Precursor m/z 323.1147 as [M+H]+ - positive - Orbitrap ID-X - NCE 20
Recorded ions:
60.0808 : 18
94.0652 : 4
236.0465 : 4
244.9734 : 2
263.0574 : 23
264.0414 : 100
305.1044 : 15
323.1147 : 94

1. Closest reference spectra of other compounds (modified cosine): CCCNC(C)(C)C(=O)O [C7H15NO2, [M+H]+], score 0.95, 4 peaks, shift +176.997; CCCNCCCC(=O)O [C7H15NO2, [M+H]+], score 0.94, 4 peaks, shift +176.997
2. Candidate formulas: C12H17F3N4OS (-0.3 ppm), C10H20F2O9 (-0.4 ppm), C10H14N10OS (+0.5 ppm), C12H23ClF3O2P (-0.6 ppm), C17H22O2S2 (+4.0 ppm); 29 CHNOPSFCl formulas within 5 ppm
3. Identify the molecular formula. C12H17F3N4OS
4. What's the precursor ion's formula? C12H18F3N4OS+
5. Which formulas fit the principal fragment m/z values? 305.1044 C12H16F3N4S+, 264.0414 C9H9F3N3OS+, 263.0574 C9H10F3N4S+, 236.0465 C8H9F3N3S+, 94.0652 C6H8N+, 60.0808 C3H10N+
6. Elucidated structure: CCCNC(=O)C1CCCN(c2nc(C(F)(F)F)ns2)C1
